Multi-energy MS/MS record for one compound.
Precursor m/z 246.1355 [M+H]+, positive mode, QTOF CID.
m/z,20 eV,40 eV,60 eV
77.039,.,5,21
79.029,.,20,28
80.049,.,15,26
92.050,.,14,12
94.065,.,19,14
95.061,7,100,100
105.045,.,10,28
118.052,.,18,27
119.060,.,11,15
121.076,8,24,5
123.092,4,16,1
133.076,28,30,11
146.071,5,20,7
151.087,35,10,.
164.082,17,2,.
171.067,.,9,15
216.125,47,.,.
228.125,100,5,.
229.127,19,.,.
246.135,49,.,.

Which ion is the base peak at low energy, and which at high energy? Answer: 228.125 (C12H14N5+) and 95.061 (C5H7N2+), respectively.
Q: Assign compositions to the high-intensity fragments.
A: 228.125 C12H14N5+; 216.125 C11H14N5+; 171.067 C9H7N4+; 164.082 C8H10N3O+; 151.087 C8H11N2O+; 146.071 C8H8N3+; 133.076 C8H9N2+; 123.092 C7H11N2+
Q: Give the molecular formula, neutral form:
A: C12H15N5O
Q: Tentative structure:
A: Cn1cc(C2OCCC2Nc2cnccn2)cn1
